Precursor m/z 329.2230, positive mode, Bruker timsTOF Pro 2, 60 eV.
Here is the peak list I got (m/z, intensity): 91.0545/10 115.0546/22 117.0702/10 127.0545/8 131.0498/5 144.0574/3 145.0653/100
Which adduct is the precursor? [M+H]+
Assignment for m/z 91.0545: C7H7+
To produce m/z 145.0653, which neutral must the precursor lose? C10H20N2O
Anyone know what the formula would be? C20H28N2O2
Which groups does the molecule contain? amide, tertiary amine, benzene ring, piperidine, furan
Compound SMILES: CCCCc1oc2ccccc2c1CN1CCC(NC(C)=O)CC1
Record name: N-{1-[(2-butyl-1-benzofuran-3-yl)methyl]piperidin-4-yl}acetamide
